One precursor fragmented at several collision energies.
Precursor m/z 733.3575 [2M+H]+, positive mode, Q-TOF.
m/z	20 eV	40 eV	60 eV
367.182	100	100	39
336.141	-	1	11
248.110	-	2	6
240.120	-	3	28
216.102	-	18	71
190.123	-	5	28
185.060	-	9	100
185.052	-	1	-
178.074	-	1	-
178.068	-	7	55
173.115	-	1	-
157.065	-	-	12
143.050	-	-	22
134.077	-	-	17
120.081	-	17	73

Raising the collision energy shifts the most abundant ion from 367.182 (C19H25F2N2O3+) to 185.060 (C12H9O2+).
Fragments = 367.182 C19H25F2N2O3+, 336.141 C18H20F2NO3+, 216.102 C13H14NO2+, 190.123 C12H16NO+, 185.060 C12H9O2+, 178.068 C7H10F2NO2+, 157.065 C11H9O+, 143.050 C10H7O+
Formula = C19H24F2N2O3
Smiles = CN1C(=O)CCC(C(=O)N2CCC(O)(C(F)F)CC2)C1c1ccccc1
